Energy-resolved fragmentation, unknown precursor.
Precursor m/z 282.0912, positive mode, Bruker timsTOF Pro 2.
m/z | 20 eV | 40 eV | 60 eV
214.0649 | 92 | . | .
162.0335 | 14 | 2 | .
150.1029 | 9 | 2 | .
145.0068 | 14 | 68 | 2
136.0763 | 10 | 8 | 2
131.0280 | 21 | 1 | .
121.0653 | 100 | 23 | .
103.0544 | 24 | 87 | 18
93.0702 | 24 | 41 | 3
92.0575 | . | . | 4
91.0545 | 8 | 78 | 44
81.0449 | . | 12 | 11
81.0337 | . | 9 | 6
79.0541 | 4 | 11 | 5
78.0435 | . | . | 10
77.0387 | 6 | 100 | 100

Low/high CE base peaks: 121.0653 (C8H9O+) / 77.0387 (C6H5+).
What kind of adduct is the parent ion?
[M+H]+
From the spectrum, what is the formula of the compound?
C12H15N3O3S
Canonical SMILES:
Cn1cnc(S(=O)(=O)N2CCCC2c2ccco2)c1
Assigned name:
4-{[2-(furan-2-yl)pyrrolidin-1-yl]sulfonyl}-1-methyl-1H-imidazole
